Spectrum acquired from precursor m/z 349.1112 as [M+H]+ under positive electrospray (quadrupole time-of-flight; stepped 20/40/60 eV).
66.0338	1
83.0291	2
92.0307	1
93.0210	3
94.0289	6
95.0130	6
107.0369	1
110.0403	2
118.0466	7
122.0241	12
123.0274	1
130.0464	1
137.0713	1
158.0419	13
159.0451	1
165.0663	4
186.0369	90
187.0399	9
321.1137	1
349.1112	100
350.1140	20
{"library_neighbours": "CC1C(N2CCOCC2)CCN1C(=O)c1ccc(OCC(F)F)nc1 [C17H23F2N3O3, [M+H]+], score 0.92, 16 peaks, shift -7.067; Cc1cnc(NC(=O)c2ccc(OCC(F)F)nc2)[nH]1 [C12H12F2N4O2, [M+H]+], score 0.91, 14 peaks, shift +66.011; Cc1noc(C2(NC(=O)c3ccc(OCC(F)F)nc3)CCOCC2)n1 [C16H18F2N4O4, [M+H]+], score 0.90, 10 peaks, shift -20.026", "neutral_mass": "348.1034", "formula": "C16H14F2N4O3", "fragments": "186.0369 C8H6F2NO2+, 165.0663 C8H9N2O2+, 158.0419 C7H6F2NO+, 122.0241 C6H4NO2+, 94.0289 C5H4NO+", "groups": "amide, pyridine, furan, pyrazole", "name": "6-(2,2-difluoroethoxy)-N-[3-(furan-2-yl)-1-methyl-1H-pyrazol-5-yl]pyridine-3-carboxamide", "smiles": "Cn1nc(-c2ccco2)cc1NC(=O)c1ccc(OCC(F)F)nc1"}
